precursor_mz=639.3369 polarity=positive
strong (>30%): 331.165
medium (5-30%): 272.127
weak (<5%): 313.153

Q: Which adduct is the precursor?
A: [2M+Na]+
Q: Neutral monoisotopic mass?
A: 308.1736
Q: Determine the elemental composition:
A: C16H24N2O4
Q: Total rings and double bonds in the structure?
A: 6
Q: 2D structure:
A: COc1cccc(OCCN2CCCC(O)(CC(N)=O)C2)c1
Q: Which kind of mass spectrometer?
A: Bruker timsTOF Pro 2
Q: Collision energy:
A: 60 eV
Q: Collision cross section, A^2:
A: 235.3
